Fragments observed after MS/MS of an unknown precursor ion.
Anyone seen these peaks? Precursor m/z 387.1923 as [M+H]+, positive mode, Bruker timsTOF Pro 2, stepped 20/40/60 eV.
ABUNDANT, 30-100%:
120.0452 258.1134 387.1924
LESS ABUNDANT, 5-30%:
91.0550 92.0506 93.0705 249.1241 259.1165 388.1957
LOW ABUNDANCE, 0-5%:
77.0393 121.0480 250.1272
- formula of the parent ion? C21H27N2O5+
- Notable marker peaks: 77.0393 = phenyl
- what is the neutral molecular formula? C21H26N2O5
- Annotated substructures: carboxylic acid; amide; benzene ring; piperidine
- Candidate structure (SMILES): O=C(O)C1CCN(C(=O)c2ccc(NC(=O)C3CC34CCOCC4)cc2)CC1
